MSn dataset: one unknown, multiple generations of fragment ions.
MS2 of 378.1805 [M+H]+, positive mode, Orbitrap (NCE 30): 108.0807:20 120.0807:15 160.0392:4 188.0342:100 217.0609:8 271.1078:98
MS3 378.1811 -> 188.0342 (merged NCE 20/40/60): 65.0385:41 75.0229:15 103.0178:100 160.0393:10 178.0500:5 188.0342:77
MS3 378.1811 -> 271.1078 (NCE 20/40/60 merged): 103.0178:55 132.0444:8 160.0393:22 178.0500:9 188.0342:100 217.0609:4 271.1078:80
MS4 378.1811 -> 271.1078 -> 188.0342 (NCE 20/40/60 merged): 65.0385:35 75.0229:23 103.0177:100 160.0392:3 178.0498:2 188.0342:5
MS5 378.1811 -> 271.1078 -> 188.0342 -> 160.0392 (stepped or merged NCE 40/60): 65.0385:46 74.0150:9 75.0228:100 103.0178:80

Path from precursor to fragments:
C22H24N3O3+ -(C12H18N2)-> C10H6NO3+
C22H24N3O3+ -(C7H9N)-> C15H15N2O3+ -(C5H9N)-> C10H6NO3+ -(CO)-> C9H6NO2+
Question: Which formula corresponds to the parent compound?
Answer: C22H23N3O3
Question: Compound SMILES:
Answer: c1cc(C(=O)N2CCC(N(C)c3ccccc3)CC2)cc2c1C(=O)N(C)C2=O
